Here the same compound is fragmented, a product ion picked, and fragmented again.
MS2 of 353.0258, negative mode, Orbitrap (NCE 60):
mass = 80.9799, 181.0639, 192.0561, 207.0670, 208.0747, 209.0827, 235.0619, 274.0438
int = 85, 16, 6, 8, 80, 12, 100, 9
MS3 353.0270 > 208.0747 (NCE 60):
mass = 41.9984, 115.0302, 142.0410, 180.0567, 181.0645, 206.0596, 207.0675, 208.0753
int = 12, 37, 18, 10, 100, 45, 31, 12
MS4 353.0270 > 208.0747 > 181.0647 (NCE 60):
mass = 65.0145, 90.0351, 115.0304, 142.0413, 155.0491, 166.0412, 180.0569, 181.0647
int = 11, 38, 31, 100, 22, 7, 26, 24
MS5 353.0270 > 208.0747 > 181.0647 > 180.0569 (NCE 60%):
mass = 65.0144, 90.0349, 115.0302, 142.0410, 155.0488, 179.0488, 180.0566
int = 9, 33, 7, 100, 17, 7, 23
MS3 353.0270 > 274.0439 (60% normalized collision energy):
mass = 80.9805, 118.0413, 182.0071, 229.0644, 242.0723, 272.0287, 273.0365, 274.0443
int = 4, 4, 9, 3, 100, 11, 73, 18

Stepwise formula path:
C17H10ClN4OS- -(C5H2ClOS)-> C12H8N4- -(CHN)-> C11H7N3- -(H)-> C11H6N3-
Question: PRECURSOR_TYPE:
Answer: [M-H]-
Question: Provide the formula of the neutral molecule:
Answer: C17H11ClN4OS
Question: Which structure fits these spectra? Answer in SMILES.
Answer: c1sc(Cl)cc1C(=O)Nc1ccc(-c2nc3ccncc3[nH]2)cc1
